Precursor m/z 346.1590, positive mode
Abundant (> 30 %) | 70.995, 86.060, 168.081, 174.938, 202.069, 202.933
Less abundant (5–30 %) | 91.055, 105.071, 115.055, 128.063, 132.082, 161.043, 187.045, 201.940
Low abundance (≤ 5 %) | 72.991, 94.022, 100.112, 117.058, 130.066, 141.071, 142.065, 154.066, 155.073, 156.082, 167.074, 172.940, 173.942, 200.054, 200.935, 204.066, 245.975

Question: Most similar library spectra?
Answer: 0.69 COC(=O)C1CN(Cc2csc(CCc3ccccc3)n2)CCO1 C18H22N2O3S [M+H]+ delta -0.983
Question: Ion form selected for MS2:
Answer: [M+H]+
Question: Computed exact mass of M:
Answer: 345.1511
Question: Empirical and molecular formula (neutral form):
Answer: C18H23N3O2S
Question: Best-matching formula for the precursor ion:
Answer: C18H24N3O2S+
Question: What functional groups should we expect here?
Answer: amide, secondary amine, benzene ring, morpholine, thiazole
Question: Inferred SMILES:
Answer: O=C(CC1COCCN1)NCc1csc(CCc2ccccc2)n1
Question: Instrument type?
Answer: Bruker timsTOF Pro 2
Question: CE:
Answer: 60 eV
Question: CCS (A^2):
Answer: 172.9
